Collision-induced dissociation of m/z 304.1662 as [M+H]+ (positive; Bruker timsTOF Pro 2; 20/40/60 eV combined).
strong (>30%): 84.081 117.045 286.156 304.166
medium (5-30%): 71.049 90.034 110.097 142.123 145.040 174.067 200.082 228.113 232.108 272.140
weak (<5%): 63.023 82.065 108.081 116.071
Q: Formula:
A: C16H21N3O3
Q: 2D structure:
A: c1(C#N)ccc(C(=O)N2CC(COC)OC(C)(C)C2)nc1C
Q: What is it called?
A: 6-[6-(methoxymethyl)-2,2-dimethylmorpholine-4-carbonyl]-2-methylpyridine-3-carbonitrile
